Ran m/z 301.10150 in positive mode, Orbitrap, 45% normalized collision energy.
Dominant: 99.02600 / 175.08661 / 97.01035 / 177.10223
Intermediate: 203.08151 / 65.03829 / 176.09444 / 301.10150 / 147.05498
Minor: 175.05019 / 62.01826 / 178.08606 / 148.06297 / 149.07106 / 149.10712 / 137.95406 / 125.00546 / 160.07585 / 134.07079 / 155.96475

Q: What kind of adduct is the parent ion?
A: [M+H]+
Q: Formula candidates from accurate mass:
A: C13H17FN2O3S (-0.6 ppm), C11H19F2O5P (+1.4 ppm), C14H10F2N6 (+2.4 ppm), C16H16N2O2S (+3.2 ppm); 21 CHNOPSFCl formulas within 5 ppm
Q: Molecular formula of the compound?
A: C16H16N2O2S
Q: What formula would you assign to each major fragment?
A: 203.08151 C11H11N2O2+; 177.10223 C10H13N2O+; 175.08661 C10H11N2O+; 99.02600 C5H7S+; 97.01035 C5H5S+
Q: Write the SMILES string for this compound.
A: CCN1C(=O)Cc2cc(NC(=O)Cc3cccs3)ccc21
Q: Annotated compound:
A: N-(1-ethyl-2-oxoindolin-5-yl)-2-(thiophen-2-yl)acetamide
